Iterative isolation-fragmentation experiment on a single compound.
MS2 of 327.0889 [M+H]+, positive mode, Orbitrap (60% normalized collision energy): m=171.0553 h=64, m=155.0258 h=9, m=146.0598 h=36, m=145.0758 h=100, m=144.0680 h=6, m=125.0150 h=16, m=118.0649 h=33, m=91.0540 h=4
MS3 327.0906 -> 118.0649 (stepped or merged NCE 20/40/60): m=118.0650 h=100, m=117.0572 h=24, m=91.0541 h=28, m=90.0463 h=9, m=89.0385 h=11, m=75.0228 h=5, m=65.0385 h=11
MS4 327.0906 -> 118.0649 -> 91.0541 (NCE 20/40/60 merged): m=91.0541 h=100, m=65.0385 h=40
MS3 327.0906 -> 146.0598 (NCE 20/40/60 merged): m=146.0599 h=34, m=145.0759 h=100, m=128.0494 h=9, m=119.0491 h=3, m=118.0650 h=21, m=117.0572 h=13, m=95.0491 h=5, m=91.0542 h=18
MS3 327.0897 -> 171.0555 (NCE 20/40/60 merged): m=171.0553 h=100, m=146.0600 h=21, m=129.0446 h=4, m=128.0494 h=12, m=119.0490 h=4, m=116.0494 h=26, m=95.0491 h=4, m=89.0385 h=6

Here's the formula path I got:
C18H16ClN2O2+ -(C10H8ClNO2)-> C8H8N+ -(CHN)-> C7H7+
C18H16ClN2O2+ -(C9H8ClNO)-> C9H8NO+
C18H16ClN2O2+ -(C8H9ClO)-> C10H7N2O+
Deduce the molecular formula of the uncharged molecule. C18H15ClN2O2
Can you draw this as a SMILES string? COc1ccc(Cl)cc1CC(=O)Nc1cncc2ccccc12
Name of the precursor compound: 2-(5-chloro-2-methoxyphenyl)-N-(isoquinolin-4-yl)acetamide
